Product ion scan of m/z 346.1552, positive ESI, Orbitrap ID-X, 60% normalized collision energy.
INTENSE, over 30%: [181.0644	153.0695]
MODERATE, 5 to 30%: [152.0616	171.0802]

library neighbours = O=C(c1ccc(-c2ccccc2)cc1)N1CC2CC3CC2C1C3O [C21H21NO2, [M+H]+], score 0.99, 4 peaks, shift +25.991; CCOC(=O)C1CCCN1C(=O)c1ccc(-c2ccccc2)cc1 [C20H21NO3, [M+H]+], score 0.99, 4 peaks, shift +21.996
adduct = [M+H]+
candidate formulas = C21H19N3O2 (+0.6 ppm), C12H28ClN3O4S (-2.8 ppm), C19H24NO3P (-4.2 ppm), C20H24ClNO2 (-4.7 ppm); 29 CHNOPSFCl formulas within 5 ppm
formula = C21H19N3O2
rdbe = 14
smiles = O=C(c1ccc(-c2ccccc2)cc1)N1CC(c2nc(C3CC3)no2)C1
